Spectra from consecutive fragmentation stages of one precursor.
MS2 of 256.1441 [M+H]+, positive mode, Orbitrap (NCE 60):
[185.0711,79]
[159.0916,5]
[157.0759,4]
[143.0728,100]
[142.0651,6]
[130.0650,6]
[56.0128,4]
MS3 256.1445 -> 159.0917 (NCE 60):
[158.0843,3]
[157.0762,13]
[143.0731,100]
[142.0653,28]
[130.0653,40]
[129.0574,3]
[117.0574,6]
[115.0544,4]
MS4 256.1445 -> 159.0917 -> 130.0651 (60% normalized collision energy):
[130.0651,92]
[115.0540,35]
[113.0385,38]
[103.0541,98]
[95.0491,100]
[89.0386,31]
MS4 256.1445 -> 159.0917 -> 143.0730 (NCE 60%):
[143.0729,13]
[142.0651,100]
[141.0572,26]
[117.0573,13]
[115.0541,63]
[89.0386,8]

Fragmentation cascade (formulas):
C15H18N3O+ -(C5H7NO)-> C10H11N2+ -(CH3N)-> C9H8N+
C15H18N3O+ -(C5H7NO)-> C10H11N2+ -(H2N)-> C10H9N+
- What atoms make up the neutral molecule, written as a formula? C15H17N3O
- Identify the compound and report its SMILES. O=C(NCc1ccc2ncccc2c1)NCC1CC1
